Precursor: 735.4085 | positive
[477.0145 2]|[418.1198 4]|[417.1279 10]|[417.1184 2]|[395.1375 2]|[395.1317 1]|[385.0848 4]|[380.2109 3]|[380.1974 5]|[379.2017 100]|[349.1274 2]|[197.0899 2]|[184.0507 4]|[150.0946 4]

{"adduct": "[2M+Na]+", "formula": "C21H28N2O3", "precursor_ion": "C42H56N4NaO6+", "smiles": "C1CC(C(=O)N2CCC(O)C23CCCC3)CCN1C(=O)c1ccccc1", "name": "1-(1-benzoylpiperidine-4-carbonyl)-1-azaspiro[4.4]nonan-4-ol", "instrument": "Bruker timsTOF Pro 2", "collision_energy": "60 eV", "ccs": "264.8"}
